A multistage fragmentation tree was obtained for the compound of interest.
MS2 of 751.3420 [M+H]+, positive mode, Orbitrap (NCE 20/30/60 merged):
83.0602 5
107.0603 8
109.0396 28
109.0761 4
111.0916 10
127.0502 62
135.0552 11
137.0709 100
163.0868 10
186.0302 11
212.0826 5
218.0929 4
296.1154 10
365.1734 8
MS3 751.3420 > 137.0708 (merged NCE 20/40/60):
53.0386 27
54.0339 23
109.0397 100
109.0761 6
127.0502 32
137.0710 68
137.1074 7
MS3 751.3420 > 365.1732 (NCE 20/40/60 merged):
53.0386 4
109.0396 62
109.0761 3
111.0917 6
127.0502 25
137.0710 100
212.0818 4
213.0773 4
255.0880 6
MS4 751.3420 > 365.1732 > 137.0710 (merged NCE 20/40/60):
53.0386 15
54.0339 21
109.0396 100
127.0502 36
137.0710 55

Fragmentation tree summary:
C37H43N12O6+ -(C30H34N10O5)-> C7H9N2O+
C37H43N12O6+ -(C18H22N6O4)-> C19H21N6O2+ -(C12H12N4O)-> C7H9N2O+
FORMULA	C37H42N12O6
SMILES	CCn1nc(C)cc1C(=O)Nc1nc2cc(C(N)=O)ccc2n1CC=CCn1c(NC(=O)c2cc(C)nn2CC)nc2cc(C(N)=O)cc(OCCCO)c21
NAME	STING agonist-3
